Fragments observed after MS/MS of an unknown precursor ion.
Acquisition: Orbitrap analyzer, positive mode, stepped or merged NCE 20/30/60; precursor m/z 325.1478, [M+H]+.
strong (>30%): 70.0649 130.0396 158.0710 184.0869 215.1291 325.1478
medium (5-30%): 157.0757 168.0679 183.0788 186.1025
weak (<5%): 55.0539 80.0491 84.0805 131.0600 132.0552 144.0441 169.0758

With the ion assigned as [M+H]+, the free molecule has mass 325.1478 - 1.0073 = 324.1405.
There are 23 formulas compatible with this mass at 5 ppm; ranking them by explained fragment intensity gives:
C18H20N4S -1.1 ppm, 100%
C15H18F2N4O2 +2.3 ppm, 100%
C15H21FN4OS -4.6 ppm, 100%
Rather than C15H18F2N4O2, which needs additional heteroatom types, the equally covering C18H20N4S is selected (-1.1 ppm, RDBE 11).
Here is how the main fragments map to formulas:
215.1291 C12H15N4+, loss of C6H6S
184.0869 C11H10N3+, loss of C7H11NS
158.0710 C9H8N3+, loss of C9H13NS
130.0396 C7H4N3+, loss of C11H17NS
70.0649 C4H8N+, loss of C14H13N3S
Matched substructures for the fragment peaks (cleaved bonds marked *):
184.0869 *C1CCN(c2cccnc2C#N)CC1
Answer: C18H20N4S, N#Cc1ncccc1N1CCC(N2CCc3sccc3C2)CC1
